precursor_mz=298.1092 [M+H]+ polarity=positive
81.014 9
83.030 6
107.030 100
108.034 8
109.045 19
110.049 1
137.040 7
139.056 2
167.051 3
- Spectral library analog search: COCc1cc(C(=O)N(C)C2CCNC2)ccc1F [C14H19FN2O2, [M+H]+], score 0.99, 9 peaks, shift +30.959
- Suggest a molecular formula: C14H16FNO5
- What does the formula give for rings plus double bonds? 7
- What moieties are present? carboxylic acid, amide, methoxy, benzene ring, morpholine, aryl fluoride
- Which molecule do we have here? 4-[4-fluoro-3-(methoxymethyl)benzoyl]morpholine-2-carboxylic acid
- SMILES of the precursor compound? COCc1cc(C(=O)N2CCOC(C(=O)O)C2)ccc1F
- MS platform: Bruker timsTOF Pro 2
- CE: 60 eV
- CCS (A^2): 165.0
